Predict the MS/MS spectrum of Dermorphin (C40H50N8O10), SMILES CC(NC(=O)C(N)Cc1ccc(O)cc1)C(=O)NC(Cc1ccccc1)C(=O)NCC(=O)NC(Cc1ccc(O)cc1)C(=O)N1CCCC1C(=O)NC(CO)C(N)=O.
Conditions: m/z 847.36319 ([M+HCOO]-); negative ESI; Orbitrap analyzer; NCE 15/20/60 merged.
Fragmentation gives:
- MAJOR: 119.04983 [C8H7O-], 144.07747 [C5H10N3O2-], 153.06658 [C7H9N2O2-], 170.09321 [C7H12N3O2-], 199.08726 [C12H11N2O-], 209.10382 [C9H13N4O2-], 250.11905 [C12H16N3O3-], 771.34494 [C39H47N8O9-], 801.35518 [C40H49N8O10-]
- MODERATE: 146.06083 [C9H8NO-], 203.08207 [C11H11N2O2-], 242.09286 [C13H12N3O2-]
